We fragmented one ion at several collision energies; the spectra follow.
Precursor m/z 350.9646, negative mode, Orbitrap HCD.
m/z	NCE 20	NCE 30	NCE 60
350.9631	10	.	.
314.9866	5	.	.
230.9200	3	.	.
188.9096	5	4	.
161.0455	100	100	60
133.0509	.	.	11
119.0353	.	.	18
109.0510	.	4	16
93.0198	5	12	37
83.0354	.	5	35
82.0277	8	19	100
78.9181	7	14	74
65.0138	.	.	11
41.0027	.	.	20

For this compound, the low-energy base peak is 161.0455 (C7H5N4O-) and the high-energy base peak is 82.0277 (C2H2N4-).
adduct	[M-H]-
formula	C13H10BrClN4O
smiles	c1(Br)ccc(-c2ccc(CNc3ncn[nH]3)o2)c(Cl)c1
